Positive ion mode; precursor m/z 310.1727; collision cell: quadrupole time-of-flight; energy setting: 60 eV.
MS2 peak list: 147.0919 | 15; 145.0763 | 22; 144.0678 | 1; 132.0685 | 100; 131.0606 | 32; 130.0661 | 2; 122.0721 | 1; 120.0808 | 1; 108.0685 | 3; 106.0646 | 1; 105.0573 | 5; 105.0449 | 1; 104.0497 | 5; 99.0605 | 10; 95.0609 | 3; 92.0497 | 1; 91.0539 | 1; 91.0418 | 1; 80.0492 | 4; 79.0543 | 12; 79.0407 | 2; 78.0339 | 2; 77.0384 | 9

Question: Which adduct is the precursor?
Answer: [M+H]+
Question: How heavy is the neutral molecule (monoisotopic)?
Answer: 309.1653
Question: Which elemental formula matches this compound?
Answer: C16H21F2N3O
Question: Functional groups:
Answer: amide, pyrimidine
Question: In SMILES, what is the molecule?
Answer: Cc1ccnc(C(NC(=O)C2CCC(F)(F)CC2)C2CC2)n1
